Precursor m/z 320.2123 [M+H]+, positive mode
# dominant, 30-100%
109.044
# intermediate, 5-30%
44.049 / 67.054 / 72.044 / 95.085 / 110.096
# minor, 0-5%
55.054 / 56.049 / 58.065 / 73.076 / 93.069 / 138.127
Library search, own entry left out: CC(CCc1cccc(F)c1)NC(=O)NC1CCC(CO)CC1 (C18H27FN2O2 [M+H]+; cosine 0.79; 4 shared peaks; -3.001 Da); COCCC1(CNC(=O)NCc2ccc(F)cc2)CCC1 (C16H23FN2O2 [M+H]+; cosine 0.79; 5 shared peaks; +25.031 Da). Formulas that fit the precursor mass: C21H25N3 (+0.6 ppm), C13H26F5N3 (+1.0 ppm), C11H23F2N9 (+1.8 ppm), C18H26FN3O (-3.0 ppm); 6 CHNOPSFCl formulas within 5 ppm. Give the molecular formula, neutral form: C18H26FN3O. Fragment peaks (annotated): 109.044 C7H6F+; 95.085 C7H11+; 72.044 C3H6NO+; 67.054 C5H7+; 44.049 C2H6N+. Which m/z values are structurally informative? 109.044 = fluorobenzyl. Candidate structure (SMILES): O=C(CN1CCNCC12CCCCC2)NCc1ccc(F)cc1. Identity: 2-{1,4-diazaspiro[5.5]undecan-1-yl}-N-[(4-fluorophenyl)methyl]acetamide. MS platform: Orbitrap ID-X. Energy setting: NCE 60.
